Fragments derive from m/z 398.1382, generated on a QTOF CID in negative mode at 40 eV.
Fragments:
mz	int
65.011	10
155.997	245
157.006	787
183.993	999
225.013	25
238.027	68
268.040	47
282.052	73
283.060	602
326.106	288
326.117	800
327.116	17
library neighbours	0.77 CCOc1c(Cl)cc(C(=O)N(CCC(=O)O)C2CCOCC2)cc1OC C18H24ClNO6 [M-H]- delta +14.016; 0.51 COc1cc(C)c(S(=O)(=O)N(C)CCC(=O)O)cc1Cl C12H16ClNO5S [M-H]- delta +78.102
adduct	[M-H]-
formula	C19H26ClNO6
fragments	326.117 C16H21ClNO4-, 183.993 C8H5ClO3-, 157.006 C7H6ClO2-
smiles	COc1cc(C(=O)N(CCC(=O)O)C2CCOCC2)cc(Cl)c1OC(C)C
